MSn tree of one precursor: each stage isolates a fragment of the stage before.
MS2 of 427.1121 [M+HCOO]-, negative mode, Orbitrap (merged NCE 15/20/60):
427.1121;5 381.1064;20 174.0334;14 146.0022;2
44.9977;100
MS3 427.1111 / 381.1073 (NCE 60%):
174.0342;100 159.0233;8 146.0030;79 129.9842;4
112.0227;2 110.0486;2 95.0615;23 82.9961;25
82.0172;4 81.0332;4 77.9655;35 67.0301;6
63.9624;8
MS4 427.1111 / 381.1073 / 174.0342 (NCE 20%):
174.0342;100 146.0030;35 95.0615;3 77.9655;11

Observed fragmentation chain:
C17H23N4O5S2-, minus CH2O2 gives C16H21N4O3S2-, minus C11H13NOS gives C5H8N3O2S-
formula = C16H22N4O3S2
smiles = CCn1cnc(S(=O)(=O)N2CCC(C(=O)NCc3cccs3)CC2)c1
name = 1-[(1-ETHYL-1H-IMIDAZOL-4-YL)SULFONYL]-N-[(THIOPHEN-2-YL)METHYL]PIPERIDINE-4-CARBOXAMIDE
